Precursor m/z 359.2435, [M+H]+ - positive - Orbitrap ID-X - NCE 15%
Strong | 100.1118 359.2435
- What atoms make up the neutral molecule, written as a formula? C20H30N4O2
- Report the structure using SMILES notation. C(CN(CC)CC)n1c(CCCC)nc2cc(C=CC(=O)NO)ccc21
- What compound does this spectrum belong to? Pracinostat
